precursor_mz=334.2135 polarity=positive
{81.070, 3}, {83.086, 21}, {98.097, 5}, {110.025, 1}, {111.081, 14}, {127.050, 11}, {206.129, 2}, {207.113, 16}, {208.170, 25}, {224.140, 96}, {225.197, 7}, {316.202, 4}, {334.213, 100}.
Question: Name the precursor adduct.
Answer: [M+H]+
Question: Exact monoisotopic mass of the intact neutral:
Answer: 333.2052
Question: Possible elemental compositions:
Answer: C15H28FN3O4 (-0.5 ppm), C18H27N3O3 (+2.9 ppm), C16H24FN7 (-4.5 ppm), C13H25F2N7O (-7.9 ppm); 18 CHNOPSFCl formulas within 10 ppm
Question: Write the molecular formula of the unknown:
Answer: C18H27N3O3
Question: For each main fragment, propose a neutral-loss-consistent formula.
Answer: 224.140 C11H18N3O2+, 208.170 C13H22NO+, 83.086 C6H11+
Question: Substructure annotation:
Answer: amide
Question: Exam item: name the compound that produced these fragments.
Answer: 2-methyl-N-({3-[2-(1,2-oxazol-3-yl)acetamido]cyclopentyl}methyl)cyclopentane-1-carboxamide
Question: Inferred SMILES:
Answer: CC1CCCC1C(=O)NCC1CCC(NC(=O)Cc2ccon2)C1
Question: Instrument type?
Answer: Bruker timsTOF Pro 2
Question: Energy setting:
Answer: 20 eV
Question: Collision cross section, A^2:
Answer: 182.8
